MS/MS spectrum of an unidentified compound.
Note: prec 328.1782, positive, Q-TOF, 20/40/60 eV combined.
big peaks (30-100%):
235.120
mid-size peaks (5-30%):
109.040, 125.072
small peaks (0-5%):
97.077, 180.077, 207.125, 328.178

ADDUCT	[M+H]+
FORMULA	C17H21N5O2
SMILES	C1CN(C(=O)c2nc(C3CC3)no2)CCN1CCc1ccncc1
NAME	1-(3-cyclopropyl-1,2,4-oxadiazole-5-carbonyl)-4-[2-(pyridin-4-yl)ethyl]piperazine
